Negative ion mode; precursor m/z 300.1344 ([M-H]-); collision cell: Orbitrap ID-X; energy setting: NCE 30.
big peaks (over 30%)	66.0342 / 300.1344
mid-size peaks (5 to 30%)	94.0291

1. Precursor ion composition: C16H18N3O3-
2. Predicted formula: C16H19N3O3
3. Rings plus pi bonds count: 9
4. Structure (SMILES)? O(c1ccc(C(=O)NCCn2cccc2)cn1)C1CCOC1
